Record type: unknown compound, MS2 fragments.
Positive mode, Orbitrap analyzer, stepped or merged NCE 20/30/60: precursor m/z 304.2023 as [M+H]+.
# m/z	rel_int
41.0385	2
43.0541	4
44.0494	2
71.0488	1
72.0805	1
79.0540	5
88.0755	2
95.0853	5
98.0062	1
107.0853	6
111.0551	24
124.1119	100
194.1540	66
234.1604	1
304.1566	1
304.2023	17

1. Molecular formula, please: C17H25N3O2
2. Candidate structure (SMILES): C12(COc3ncc(C)cn3)CCCC1CN(C(=O)C(C)C)C2
